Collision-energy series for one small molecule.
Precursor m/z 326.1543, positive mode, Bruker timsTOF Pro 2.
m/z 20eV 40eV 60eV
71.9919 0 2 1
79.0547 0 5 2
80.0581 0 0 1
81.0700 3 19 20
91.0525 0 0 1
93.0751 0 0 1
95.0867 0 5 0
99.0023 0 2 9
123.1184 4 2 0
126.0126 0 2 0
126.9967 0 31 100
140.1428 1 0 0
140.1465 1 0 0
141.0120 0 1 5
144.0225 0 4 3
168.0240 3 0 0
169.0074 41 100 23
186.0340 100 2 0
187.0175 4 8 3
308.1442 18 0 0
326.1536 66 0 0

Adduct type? [M+H]+. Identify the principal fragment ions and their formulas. 308.1442 C15H22N3O2S+, 169.0074 C6H5N2O2S+, 126.9967 C4H3N2OS+, 81.0700 C6H9+. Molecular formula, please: C15H23N3O3S. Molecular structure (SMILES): CC(=O)Nc1nc(C(=O)NC(CCO)C2CCCCC2)cs1.
